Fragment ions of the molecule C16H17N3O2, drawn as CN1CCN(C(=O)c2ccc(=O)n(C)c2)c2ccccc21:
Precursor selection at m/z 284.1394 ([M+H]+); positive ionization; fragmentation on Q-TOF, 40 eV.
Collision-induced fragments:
strong (>30%): 109.053 [C6H7NO+] 136.040 [C7H6NO2+] 138.056 [C7H8NO2+] 147.092 [C9H11N2+] 268.109 [C15H14N3O2+]
medium (5-30%): 84.045 [C4H6NO+] 95.013 108.045 [C6H6NO+] 110.060 [C6H8NO+] 131.061 [C8H7N2+] 132.069 [C8H8N2+] 133.077 [C8H9N2+] 145.077 [C9H9N2+] 146.084 [C9H10N2+] 148.100 [C9H12N2+] 183.092 [C12H11N2+] 213.102 [C13H13N2O+] 254.093 [C14H12N3O2+] 282.123 284.139 [C16H18N3O2+]
CCS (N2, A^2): 166.2
